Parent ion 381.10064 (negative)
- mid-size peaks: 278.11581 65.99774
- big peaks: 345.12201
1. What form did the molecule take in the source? [M+Cl]-
2. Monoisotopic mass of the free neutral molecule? 346.1309
3. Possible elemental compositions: C16H19ClN6O (+1.0 ppm), C11H24F2N4O2S2 (+1.1 ppm), C13H20ClFN6O2 (-2.3 ppm); 41 CHNOPSFCl formulas within 5 ppm
4. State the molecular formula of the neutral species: C16H19ClN6O
5. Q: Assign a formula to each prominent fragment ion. 345.12201 C16H18ClN6O-
6. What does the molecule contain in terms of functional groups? amide; nitrile; piperidine; pyrimidine; aryl chloride
7. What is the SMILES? CC1CCN(C(=O)CC#N)CC1N(C)c1nc(Cl)nc2[nH]ccc12
8. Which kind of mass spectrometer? Orbitrap ID-X
9. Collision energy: NCE 15
